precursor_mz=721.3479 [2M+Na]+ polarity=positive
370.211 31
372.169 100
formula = C21H23N3O2
fragments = 372.169 C21H23N3NaO2+
instrument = Bruker timsTOF Pro 2
collision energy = 20 eV
ccs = 264.1
